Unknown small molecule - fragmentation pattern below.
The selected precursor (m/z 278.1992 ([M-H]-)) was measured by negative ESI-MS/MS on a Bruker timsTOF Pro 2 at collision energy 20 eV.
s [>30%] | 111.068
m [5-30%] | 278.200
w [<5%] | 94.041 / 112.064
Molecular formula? C14H25N5O. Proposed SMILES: CC(CCC1CCCC1)NC(=O)NC(C)c1nc[nH]n1.
